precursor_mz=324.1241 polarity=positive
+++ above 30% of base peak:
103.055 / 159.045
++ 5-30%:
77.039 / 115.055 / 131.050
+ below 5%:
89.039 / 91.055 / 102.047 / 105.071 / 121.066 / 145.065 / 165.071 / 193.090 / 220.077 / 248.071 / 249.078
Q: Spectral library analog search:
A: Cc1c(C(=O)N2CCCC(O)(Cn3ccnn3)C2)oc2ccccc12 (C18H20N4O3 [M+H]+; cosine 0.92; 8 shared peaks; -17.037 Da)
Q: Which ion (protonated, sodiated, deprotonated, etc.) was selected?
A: [M+H]+
Q: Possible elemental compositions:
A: C14H20F3NO2S (+0.4 ppm), C10H19FN5O4P (+3.0 ppm), C19H17NO4 (+3.3 ppm), C10H22N5O3PS (-3.9 ppm), C20H18FNS (+7.5 ppm); 49 CHNOPSFCl formulas within 10 ppm
Q: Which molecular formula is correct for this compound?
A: C19H17NO4
Q: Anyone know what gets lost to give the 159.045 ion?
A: C9H11NO2
Q: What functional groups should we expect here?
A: ester; amide; methoxy; benzene ring; furan
Q: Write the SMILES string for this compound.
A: COC(=O)c1ccc(C)c(NC(=O)c2oc3ccccc3c2C)c1
Q: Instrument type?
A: Bruker timsTOF Pro 2
Q: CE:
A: 60 eV
Q: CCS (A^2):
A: 181.1
